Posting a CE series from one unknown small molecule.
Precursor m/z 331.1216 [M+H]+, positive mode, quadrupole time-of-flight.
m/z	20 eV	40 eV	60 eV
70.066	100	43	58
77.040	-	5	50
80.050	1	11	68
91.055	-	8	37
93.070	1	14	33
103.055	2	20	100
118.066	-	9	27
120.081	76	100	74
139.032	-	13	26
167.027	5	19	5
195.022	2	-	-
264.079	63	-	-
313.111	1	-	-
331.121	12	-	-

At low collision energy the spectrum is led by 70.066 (C4H8N+); at high energy, 103.055 (C8H7+) takes over.
FORMULA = C18H19ClN2O2
SMILES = C1Oc2ccc(Cl)cc2CC1C(=O)N1CCCC1c1ccc[nH]1
NAME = 2-[1-(6-chloro-3,4-dihydro-2H-1-benzopyran-3-carbonyl)pyrrolidin-2-yl]-1H-pyrrole
